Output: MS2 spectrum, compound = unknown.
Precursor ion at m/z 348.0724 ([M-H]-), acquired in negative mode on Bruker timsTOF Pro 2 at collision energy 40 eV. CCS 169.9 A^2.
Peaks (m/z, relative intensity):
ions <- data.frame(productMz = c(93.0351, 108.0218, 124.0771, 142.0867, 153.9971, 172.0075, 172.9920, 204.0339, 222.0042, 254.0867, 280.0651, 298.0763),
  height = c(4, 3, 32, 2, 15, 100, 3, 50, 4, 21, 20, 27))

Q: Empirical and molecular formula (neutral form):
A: C14H17F2NO5S
Q: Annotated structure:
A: O=C(O)C1CCCC(NS(=O)(=O)c2ccccc2OC(F)F)C1
